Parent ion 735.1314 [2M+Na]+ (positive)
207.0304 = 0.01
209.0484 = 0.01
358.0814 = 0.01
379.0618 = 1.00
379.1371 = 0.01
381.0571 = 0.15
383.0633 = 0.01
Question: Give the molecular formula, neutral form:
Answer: C14H17ClN4O3S
Question: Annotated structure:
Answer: COc1ccc(Cl)cc1-n1cc(S(=O)(=O)N2CCC(N)C2)cn1
Question: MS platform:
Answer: Bruker timsTOF Pro 2
Question: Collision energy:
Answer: 20/40/60 eV combined
Question: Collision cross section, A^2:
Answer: 267.1
